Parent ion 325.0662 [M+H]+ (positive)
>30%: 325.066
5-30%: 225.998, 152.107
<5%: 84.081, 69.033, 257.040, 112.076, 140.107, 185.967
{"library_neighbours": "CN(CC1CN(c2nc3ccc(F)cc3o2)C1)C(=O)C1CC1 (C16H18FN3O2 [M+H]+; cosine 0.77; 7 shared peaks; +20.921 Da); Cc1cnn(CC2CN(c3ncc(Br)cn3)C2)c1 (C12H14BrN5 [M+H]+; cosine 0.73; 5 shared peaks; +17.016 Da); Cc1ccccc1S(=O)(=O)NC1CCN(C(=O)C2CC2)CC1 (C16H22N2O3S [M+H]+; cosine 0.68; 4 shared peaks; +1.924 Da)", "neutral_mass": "324.0586", "formula": "C13H17BrN4O", "rdbe": "7", "smiles": "CN(CC1CN(c2ncc(Br)cn2)C1)C(=O)C1CC1", "instrument": "Orbitrap ID-X", "collision_energy": "20% (normalized)"}
